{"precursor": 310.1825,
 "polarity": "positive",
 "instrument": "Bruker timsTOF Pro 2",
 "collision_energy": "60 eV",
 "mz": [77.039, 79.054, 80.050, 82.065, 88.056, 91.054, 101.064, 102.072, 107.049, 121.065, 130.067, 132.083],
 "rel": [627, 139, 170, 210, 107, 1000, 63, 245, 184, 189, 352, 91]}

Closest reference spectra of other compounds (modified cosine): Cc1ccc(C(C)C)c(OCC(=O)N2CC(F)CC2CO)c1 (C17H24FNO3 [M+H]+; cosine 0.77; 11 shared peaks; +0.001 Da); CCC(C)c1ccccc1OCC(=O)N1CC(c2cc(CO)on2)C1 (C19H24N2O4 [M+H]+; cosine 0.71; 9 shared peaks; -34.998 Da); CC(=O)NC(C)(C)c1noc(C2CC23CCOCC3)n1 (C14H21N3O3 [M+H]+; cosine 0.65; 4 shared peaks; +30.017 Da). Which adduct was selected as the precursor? [M+H]+. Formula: C17H24FNO3. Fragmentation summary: 130.067 C6H9FNO+, 91.054 C7H7+, 77.039 C6H5+. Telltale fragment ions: 77.039 = phenyl. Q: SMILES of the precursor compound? c1(OCC(=O)N2CC(F)CC2CO)ccccc1C(C)(C)C. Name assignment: 2-(2-tert-butylphenoxy)-1-[(2S,4S)-4-fluoro-2-(hydroxymethyl)pyrrolidin-1-yl]ethan-1-one.
